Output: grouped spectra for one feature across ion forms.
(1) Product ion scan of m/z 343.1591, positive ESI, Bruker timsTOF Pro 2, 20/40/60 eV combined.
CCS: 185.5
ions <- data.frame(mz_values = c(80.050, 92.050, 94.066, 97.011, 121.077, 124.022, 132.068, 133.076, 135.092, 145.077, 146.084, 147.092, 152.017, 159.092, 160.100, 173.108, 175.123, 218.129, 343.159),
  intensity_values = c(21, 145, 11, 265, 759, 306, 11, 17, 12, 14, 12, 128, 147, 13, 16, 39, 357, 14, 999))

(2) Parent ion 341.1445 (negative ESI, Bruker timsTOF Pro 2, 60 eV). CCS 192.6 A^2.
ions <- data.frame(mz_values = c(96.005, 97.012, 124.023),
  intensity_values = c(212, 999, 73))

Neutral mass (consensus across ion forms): 342.1518 from 343.1591 as [M+H]+; 342.1518 from 341.1445 as [M-H]-
FORMULA: C18H22N4OS
FRAGMENTS: from the [M-H]- precursor, 124.023 C6H6NS-; 96.005 C5H4S-
SMILES: Cc1ccc(N2CCC(NC(=O)c3scnc3C3CC3)CC2)nc1
